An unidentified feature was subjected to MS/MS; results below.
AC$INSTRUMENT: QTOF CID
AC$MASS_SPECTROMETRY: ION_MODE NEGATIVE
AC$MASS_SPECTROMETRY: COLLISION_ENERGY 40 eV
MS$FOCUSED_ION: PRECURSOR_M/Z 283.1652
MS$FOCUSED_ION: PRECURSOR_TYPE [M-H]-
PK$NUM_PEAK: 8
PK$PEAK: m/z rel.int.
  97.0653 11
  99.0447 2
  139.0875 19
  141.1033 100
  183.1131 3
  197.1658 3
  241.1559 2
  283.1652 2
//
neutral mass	284.1736
fragments	183.1131 C9H15N2O2-; 141.1033 C7H13N2O-; 139.0875 C7H11N2O-; 97.0653 C6H9O-
formula	C14H24N2O4
rdbe	4
groups	carboxylic acid; amide; piperidine
smiles	C(=O)(CC(C)(C)CC(=O)O)N1CCCC(NC(C)=O)C1
